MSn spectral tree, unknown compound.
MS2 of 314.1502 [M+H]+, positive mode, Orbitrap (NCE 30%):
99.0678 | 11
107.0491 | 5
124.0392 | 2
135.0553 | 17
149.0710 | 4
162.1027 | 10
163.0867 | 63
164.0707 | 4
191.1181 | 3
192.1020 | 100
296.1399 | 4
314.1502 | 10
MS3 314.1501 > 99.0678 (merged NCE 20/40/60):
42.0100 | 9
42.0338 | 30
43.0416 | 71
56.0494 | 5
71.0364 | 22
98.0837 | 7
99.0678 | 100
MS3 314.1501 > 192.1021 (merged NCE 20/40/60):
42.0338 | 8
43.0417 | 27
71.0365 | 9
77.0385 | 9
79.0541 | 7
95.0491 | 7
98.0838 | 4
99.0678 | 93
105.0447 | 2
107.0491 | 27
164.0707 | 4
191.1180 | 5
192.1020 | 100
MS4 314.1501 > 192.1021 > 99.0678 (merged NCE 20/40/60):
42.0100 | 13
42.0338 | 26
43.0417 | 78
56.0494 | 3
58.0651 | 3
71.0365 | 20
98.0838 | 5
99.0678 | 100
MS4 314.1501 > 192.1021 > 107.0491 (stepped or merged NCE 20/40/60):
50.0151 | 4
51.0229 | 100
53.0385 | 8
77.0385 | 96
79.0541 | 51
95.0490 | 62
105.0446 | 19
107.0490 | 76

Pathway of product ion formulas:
C17H20N3O3+ -(C12H11N2O2)-> C5H9NO+
C17H20N3O3+ -(C6H6N2O)-> C11H14NO2+ -(C6H5O)-> C5H9NO+
C17H20N3O3+ -(C6H6N2O)-> C11H14NO2+ -(C4H7NO)-> C7H7O+
formula: C17H19N3O3
name: N-{3-[(2-phenoxyacetyl)amino]propyl}-2-pyridinecarboxamide
smiles: O=C(COc1ccccc1)NCCCNC(=O)c1ccccn1
